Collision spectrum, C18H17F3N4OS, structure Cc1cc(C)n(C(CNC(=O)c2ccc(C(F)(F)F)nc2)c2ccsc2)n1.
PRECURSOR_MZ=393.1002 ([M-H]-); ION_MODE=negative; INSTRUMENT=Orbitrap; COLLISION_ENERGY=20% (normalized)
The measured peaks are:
41.9980 5 CNO-
95.0608 44 C5H7N2-
146.0216 4
189.0271 20
246.0695 5 C12H12N3OS-
297.0304 8
393.0992 100 C18H16F3N4OS-
